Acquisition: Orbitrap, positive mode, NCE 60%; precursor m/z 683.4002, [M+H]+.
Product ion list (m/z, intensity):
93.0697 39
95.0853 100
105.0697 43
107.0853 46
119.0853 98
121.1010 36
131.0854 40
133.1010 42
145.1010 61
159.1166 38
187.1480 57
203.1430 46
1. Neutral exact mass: 682.3928
2. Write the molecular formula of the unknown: C36H58O12
3. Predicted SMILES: CC1(C)CCC2(C(=O)O)C(O)CC3(C)C(=CCC4C5(C)CC(O)C(OC6OC(CO)C(O)C(O)C6O)C(CO)(CO)C5CCC43C)C2C1
